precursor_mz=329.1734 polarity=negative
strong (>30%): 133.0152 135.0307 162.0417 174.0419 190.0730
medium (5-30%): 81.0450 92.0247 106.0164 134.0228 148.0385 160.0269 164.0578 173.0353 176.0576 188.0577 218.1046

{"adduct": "[M-H]-", "neutral_mass": "330.1804", "candidate_formulas": "C16H22N6O2 (+0.8 ppm), C16H24F6 (+7.4 ppm), C9H27N6O5P (+7.9 ppm), C13H26N6O2S (-9.4 ppm); 34 CHNOPSFCl formulas within 10 ppm", "formula": "C16H22N6O2", "precursor_ion": "C16H21N6O2-", "fragments": "174.0419 C7H4N5O-; 162.0417 C6H4N5O-; 133.0152 C5HN4O-", "groups": "lactam; piperazine; pyrazole; pyrimidine", "smiles": "CC(C)(C)n1ncc2c(=O)[nH]c(N3CCN(C4CC4)C(=O)C3)nc21", "instrument": "Bruker timsTOF Pro 2", "collision_energy": "60 eV", "ccs": "254.1"}
